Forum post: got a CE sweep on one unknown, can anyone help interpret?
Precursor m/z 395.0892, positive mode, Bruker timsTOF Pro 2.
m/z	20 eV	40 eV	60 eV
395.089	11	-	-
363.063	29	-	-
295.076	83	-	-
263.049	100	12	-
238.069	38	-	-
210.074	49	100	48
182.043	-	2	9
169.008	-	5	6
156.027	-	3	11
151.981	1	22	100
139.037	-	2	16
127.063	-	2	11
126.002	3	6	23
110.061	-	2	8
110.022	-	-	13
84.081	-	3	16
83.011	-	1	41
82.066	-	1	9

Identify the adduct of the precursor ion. [M+H]+
Determine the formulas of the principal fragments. 363.063 C14H14F3N2O4S+, 127.063 C6H9NO2+, 110.022 C3H3F3N+, 84.081 C5H10N+, 83.011 C2H2F3+
Best-fit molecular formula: C15H17F3N2O5S
Name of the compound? 2,2,2-trifluoroethyl 4-{[2-(methoxycarbonyl)thiophen-3-yl]carbamoyl}piperidine-1-carboxylate
Can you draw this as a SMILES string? c1(C(=O)OC)sccc1NC(=O)C1CCN(C(=O)OCC(F)(F)F)CC1
